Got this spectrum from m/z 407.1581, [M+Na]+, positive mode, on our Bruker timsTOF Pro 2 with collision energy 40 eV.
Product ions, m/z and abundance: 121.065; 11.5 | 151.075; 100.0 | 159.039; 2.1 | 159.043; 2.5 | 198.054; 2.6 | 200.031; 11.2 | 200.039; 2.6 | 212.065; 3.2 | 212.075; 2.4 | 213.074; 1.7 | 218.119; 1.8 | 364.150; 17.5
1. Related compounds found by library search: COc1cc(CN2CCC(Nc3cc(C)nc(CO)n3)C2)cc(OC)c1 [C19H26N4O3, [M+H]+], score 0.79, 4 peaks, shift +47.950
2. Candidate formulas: C21H24N2O5 (+0.9 ppm), C20H29ClO5 (-3.8 ppm), C12H29N6O4PS (-5.2 ppm), C10H25F4N6O3P (+7.0 ppm); 96 CHNOPSFCl formulas within 10 ppm
3. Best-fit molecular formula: C21H24N2O5
4. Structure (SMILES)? COc1ccc(CN2C(=O)NC3CC2(C)Oc2c(OC)cccc23)c(OC)c1
